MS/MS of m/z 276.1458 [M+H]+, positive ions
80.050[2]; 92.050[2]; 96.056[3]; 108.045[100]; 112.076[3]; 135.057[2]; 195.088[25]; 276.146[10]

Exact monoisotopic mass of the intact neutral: 275.1382
Molecular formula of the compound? C13H17N5O2
Which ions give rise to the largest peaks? 195.088 C8H11N4O2+; 108.045 C6H6NO+
Top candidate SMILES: C1(OC)CN(C(=O)c2cccn2C)CC1c1c[nH]nn1
Putative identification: 4-[(3S,4S)-4-methoxy-1-(1-methyl-1H-pyrrole-2-carbonyl)pyrrolidin-3-yl]-1H-1,2,3-triazole
MS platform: Bruker timsTOF Pro 2
CE: 20 eV
Collision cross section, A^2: 159.8
